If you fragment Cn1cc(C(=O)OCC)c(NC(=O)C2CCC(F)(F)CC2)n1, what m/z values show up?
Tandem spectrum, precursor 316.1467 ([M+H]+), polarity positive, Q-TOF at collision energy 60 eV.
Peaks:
77.0400:239 79.0559:465 97.0457:36 99.0615:754[C6H8F+] 124.0512:999 132.0566:43 134.0355:30 136.0512:75 142.0614:28[C5H8N3O2+] 150.0304:64 150.0672:74 160.0512:25 178.0616:226[C8H8N3O2+] 187.0743:24
CCS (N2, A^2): 175.3
